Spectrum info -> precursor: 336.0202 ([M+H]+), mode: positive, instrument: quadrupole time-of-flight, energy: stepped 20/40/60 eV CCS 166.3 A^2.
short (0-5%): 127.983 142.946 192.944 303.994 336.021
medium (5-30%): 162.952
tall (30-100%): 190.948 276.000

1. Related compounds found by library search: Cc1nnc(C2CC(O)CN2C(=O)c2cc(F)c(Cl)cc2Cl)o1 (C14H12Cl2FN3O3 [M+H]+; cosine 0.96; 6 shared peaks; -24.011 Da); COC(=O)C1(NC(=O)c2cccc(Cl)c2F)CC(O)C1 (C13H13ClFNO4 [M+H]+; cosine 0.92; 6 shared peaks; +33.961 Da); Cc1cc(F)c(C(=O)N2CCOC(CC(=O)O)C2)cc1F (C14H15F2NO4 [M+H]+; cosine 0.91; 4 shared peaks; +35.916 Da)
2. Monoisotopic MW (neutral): 335.0127
3. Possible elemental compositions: C13H12Cl2FNO4 (+0.5 ppm), C8H11F2NO9S (+2.0 ppm), C10H13Cl2F2NO5 (-2.9 ppm), C13H15Cl2NO3S (-6.1 ppm); 97 CHNOPSFCl formulas within 10 ppm
4. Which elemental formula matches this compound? C13H12Cl2FNO4
5. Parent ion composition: C13H13Cl2FNO4+
6. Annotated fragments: 276.000 C11H9Cl2FNO2+, 190.948 C7H2Cl2FO+, 162.952 C6H2Cl2F+
7. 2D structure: COC(=O)C1CC(O)CN1C(=O)c1cc(F)c(Cl)cc1Cl
